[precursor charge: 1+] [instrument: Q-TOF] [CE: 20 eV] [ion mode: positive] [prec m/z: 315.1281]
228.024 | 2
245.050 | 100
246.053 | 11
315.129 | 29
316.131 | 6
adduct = [M+H]+
formula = C16H18N4OS
precursor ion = C16H19N4OS+
fragments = 245.050 C11H9N4OS+
rdbe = 10
name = 6-[(3-methylbutan-2-yl)sulfanyl]-1-phenyl-1H,4H,5H-pyrazolo[3,4-d]pyrimidin-4-one
smiles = CC(C)C(C)Sc1nc2c(cnn2-c2ccccc2)c(=O)[nH]1
